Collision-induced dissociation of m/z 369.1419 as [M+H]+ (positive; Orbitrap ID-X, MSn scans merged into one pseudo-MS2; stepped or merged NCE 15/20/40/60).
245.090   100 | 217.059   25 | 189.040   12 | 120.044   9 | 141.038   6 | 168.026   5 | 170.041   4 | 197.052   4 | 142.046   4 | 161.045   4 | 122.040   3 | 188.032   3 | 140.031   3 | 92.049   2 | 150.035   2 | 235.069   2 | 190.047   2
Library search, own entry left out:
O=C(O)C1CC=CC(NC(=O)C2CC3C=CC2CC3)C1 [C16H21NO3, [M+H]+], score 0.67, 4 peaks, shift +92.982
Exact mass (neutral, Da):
368.1348
Which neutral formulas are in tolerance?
C18H19F3N2O3 (-0.4 ppm), C11H19F3N8OS (-2.3 ppm), C12H25Cl2F3N4O (-3.1 ppm); 49 CHNOPSFCl formulas within 5 ppm
Neutral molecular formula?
C18H19F3N2O3
Degree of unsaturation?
9
Which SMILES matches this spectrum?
COc1ccc(OCCCn2nc(C3CC3)cc(C(F)(F)F)c2=O)cc1
Compound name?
6-cyclopropyl-2-[3-(4-methoxyphenoxy)propyl]-4-(trifluoromethyl)-2,3-dihydropyridazin-3-one
